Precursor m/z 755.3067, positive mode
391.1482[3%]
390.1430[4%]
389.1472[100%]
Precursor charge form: [2M+Na]+
What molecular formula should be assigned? C21H22N2O4
Identify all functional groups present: ester, amide, lactam, benzene ring
Structure, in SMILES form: CC(NC(=O)COC(=O)c1cccc(N2CCCC2=O)c1)c1ccccc1
Instrument: Bruker timsTOF Pro 2
Which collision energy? 60 eV
CCS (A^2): 261.7
